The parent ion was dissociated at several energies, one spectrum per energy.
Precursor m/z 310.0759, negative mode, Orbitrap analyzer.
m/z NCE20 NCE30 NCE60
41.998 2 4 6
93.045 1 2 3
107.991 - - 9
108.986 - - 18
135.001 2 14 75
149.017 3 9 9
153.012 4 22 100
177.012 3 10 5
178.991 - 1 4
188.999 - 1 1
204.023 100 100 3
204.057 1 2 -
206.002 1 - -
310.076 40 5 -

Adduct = [M-H]-
Fragments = 204.023 C9H6N3OS-; 135.001 C6H3N2S-
Formula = C15H13N5OS
Smiles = O=C(NC1CN(c2ccccn2)C1)c1ccc2nsnc2c1
Name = N-[1-(pyridin-2-yl)azetidin-3-yl]-2,1,3-benzothiadiazole-5-carboxamide
